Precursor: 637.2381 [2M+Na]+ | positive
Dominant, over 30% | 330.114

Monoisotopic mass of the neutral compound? 307.1242
Molecular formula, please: C16H21NO3S
Which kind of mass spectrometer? Bruker timsTOF Pro 2
CE: 40 eV
CCS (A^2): 241.1
